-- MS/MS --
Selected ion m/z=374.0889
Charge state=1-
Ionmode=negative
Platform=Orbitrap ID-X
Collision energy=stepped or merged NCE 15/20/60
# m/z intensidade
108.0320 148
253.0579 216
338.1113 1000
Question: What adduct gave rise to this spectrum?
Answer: [M+Cl]-
Question: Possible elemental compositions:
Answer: C16H16F3N3O2 (+0.1 ppm), C11H17ClF3N7 (+2.6 ppm), C14H21F3NO3P (-4.8 ppm); 33 CHNOPSFCl formulas within 5 ppm
Question: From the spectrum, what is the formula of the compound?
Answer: C16H16F3N3O2
Question: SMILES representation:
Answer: CC(N)CC(=O)Nc1ccc(Oc2ccc(C(F)(F)F)cc2)nc1
